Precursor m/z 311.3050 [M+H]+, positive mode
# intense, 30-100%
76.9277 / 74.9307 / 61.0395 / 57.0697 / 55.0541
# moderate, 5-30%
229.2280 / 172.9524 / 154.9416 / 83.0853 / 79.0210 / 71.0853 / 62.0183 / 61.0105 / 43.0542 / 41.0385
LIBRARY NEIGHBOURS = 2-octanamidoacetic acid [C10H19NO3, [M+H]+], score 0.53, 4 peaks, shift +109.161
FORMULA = C19H38N2O
FRAGMENTS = 61.0395 CH5N2O+, 57.0697 C4H9+, 55.0541 C4H7+
RDBE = 2
CLASS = Organic acids and derivatives > Organic carbonic acids and derivatives > Ureas
GROUPS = urea, long alkyl chain
NAME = 1-cyclohexyl-3-dodecylurea
SMILES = C1CCCCC1NC(=O)NCCCCCCCCCCCC
INSTRUMENT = Orbitrap ID-X
COLLISION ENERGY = 60% (normalized)
